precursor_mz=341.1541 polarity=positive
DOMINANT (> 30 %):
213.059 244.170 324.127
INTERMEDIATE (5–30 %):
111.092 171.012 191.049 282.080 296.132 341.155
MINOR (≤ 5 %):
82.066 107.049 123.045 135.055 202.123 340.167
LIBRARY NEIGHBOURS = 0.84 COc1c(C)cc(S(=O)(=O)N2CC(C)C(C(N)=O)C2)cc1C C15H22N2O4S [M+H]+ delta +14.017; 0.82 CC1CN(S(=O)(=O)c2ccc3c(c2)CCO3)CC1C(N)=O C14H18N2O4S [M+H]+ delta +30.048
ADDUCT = [M+H]+
FORMULA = C16H24N2O4S
SMILES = Cc1cc(S(=O)(=O)N2CC(C)C(C(N)=O)C2)ccc1OC(C)C
INSTRUMENT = Bruker timsTOF Pro 2
COLLISION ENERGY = 20 eV
CCS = 182.3
